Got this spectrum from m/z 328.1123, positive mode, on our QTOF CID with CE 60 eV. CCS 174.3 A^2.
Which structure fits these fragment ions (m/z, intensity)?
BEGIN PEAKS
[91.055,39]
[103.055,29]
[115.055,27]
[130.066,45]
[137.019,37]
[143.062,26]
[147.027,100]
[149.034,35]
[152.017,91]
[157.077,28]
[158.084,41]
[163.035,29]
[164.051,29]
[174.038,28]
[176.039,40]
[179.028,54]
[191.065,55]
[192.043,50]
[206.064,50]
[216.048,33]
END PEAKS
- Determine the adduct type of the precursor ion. [M+H]+
- Exact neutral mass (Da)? 327.1041
- What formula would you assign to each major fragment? 216.048 C12H10NOS+, 191.065 C10H11N2S+, 179.028 C8H7N2OS+, 176.039 C9H8N2S+, 137.019 C6H5N2S+
- Composition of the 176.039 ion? C9H8N2S+
- Assigned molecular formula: C17H17N3O2S
- Which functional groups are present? pyridine, thiophene, pyrimidine
- Connectivity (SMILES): O=c1[nH]c(Cn2ccccc2=O)nc2sc3c(c12)CCCCC3
